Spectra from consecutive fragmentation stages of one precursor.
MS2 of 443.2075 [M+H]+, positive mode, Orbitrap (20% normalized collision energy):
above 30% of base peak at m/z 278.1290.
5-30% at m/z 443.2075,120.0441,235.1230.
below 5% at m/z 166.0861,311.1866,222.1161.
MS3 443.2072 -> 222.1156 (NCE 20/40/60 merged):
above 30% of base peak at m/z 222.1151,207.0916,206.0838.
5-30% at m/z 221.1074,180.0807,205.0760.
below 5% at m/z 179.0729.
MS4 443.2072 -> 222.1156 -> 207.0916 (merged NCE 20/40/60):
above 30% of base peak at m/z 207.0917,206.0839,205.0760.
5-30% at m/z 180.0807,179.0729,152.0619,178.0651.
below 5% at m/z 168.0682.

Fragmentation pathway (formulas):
C26H27N4O3+ -(C11H13N2O3)-> C15H14N2+ -(CH3)-> C14H11N2+
{"formula": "C26H26N4O3", "smiles": "CCOC(=O)c1ccccc1NC(=O)NCC(c1cccnc1)c1cn(C)c2ccccc12", "name": "ETHYL 2-({[2-(1-METHYL-1H-INDOL-3-YL)-2-(PYRIDIN-3-YL)ETHYL]CARBAMOYL}AMINO)BENZOATE"}
